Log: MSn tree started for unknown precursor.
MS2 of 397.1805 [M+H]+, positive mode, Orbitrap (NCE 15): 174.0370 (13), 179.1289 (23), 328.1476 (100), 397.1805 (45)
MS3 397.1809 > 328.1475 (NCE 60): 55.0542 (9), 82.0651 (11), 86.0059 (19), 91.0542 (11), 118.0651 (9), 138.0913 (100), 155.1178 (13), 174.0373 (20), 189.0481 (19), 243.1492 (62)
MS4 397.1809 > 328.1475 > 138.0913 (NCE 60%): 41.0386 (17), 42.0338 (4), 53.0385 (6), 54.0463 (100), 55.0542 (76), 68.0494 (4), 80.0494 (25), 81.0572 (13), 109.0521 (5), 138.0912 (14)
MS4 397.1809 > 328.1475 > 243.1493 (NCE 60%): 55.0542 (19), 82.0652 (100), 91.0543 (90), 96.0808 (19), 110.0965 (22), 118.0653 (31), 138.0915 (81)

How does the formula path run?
C20H25N6OS+ -(C2H3N3)-> C18H22N3OS+ -(C10H10N2S)-> C8H12NO+
C20H25N6OS+ -(C2H3N3)-> C18H22N3OS+ -(C3H3NS)-> C15H19N2O+
{"formula": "C20H24N6OS", "smiles": "O=C(CN1CCC(Cn2ccnn2)CC1)NC(c1ccccc1)c1nccs1"}
